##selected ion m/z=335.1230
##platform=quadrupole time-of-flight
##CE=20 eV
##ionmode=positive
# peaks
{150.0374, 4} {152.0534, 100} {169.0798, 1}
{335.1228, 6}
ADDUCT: [M+H]+
FORMULA: C17H19FN2O2S
SMILES: COc1ccc(F)cc1CC(=O)NC(c1nc(C)cs1)C1CC1
